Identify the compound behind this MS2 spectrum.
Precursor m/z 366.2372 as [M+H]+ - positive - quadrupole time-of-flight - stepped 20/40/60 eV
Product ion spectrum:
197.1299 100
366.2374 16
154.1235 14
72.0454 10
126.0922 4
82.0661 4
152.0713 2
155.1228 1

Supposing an [M+H]+ ion, M works out to 366.2372 - 1.0073 = 365.2299 Da.
Taking C17H30F3N3O2 from the 29 candidates at 10 ppm (+2.5 ppm error, RDBE 3).
Diagnostic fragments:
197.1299 C10H17N2O2+, loss of C7H14F3N
154.1235 C9H16NO+, loss of C8H15F3N2O
126.0922 C7H12NO+, loss of C10H19F3N2O
82.0661 C5H8N+, loss of C12H23F3N2O2
72.0454 C3H6NO+, loss of C14H25F3N2O
Assign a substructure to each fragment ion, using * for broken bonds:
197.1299 *C(=O)N1CCC(CC(=O)N(C)C)CC1
154.1235 *CCC(CC*)CC(=O)N(C)C
82.0661 *C1CCN(*)CC1
72.0454 *C(=O)N(C)C
All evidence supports C17H30F3N3O2 with the connectivity C(C)(C)(C)CC(NC(=O)N1CCC(CC(=O)N(C)C)CC1)C(F)(F)F.
